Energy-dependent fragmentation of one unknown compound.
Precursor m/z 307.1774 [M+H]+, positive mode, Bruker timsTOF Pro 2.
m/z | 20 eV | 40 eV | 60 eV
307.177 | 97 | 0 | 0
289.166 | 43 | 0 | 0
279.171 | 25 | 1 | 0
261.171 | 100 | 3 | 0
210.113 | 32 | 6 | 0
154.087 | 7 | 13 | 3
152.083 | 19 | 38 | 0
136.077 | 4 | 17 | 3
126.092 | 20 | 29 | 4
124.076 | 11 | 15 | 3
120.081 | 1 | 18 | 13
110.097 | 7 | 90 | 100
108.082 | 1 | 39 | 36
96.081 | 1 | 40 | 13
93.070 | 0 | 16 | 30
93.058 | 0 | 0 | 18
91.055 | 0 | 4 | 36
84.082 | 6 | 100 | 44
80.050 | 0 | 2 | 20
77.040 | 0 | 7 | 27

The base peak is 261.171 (C14H21N4O+) when the collision energy is low and 110.097 (C7H12N+) when it is high.
FORMULA	C15H22N4O3
SMILES	CCc1c(C(=O)N2CCC3(C(=O)O)CCCC23)nnn1CC
